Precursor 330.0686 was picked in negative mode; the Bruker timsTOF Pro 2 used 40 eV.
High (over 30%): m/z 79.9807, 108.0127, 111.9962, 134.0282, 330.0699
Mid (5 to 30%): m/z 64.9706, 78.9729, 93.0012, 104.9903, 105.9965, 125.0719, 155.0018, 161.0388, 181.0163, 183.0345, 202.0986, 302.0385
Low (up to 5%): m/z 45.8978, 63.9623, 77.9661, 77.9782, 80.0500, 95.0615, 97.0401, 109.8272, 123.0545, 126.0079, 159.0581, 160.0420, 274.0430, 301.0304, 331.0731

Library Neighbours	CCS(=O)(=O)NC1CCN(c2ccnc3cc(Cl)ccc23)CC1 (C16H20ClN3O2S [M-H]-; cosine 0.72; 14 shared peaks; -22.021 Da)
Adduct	[M-H]-
Formula	C13H18ClN3O3S
Precursor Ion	C13H17ClN3O3S-
Fragments	302.0385 C11H13ClN3O3S-; 183.0345 C8H8ClN2O-; 161.0388 C5H9N2O2S-; 134.0282 C4H8NO2S-; 111.9962 C5H3ClN-; 108.0127 C2H6NO2S-; 105.9965 C2H4NO2S-; 79.9807 H2NO2S-
Smiles	CCS(=O)(=O)NC1CCN(C(=O)c2ccncc2Cl)CC1
